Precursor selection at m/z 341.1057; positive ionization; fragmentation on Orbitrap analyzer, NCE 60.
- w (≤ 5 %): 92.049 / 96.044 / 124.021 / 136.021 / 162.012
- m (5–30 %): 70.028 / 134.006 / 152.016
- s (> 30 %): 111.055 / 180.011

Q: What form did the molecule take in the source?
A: [M+H]+
Q: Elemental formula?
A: C17H16N4O2S
Q: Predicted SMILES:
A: Cc1nccc(OC2CCN(C(=O)c3nc4ccccc4s3)C2)n1
